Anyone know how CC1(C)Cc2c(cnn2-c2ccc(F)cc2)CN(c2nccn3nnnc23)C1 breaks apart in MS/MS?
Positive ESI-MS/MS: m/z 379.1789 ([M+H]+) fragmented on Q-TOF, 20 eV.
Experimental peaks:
- medium, 5–30 %: 96.056 / 162.090 / 231.129 [C14H16FN2+]
- large, > 30 %: 189.082 [C11H10FN2+] / 351.173 / 379.179 [C19H20FN8+]
CCS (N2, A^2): 188.7
